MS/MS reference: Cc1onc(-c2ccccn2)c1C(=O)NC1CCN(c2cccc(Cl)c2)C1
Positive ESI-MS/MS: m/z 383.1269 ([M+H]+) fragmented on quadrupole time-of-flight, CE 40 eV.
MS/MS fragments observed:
strong (>30%): 187.0512 180.0584 [C10H11ClN+] 145.0405 [C8H5N2O+]
medium (5-30%): 159.0563 138.0113 [C7H5ClN+] 117.0465 78.0352 [C5H4N+]
weak (<5%): 186.0671 178.0428 [C10H9ClN+] 140.0273 [C7H7ClN+]
Collision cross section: 191.8
